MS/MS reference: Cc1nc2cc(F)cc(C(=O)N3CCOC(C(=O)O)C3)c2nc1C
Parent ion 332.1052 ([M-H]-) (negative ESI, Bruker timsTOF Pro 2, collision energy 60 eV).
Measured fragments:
149.0512 / 6
155.0609 / 100
175.0650 / 8
175.0685 / 20
199.0512 / 6
200.0615 / 12
